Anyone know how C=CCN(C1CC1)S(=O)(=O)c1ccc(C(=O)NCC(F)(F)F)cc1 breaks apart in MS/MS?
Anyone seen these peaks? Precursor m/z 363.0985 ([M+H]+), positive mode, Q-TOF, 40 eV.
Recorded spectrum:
Ion m/z, Abundance [%], Annotation
67.043, 3, C4H5N+
67.055, 3, C5H7+
68.050, 100, C4H6N+
79.054, 7, C6H7+
80.050, 16, C5H6N+
81.058, 13, C5H7N+
82.066, 100, C5H8N+
91.055, 4, 
94.065, 8, C6H8N+
96.081, 74, C6H10N+
103.019, 13, 
106.010, 3, C3H2F2NO+
117.071, 3, 
126.016, 3, C3H3F3NO+
151.994, 4, 
160.078, 4, 
202.048, 4, C9H7F3NO+
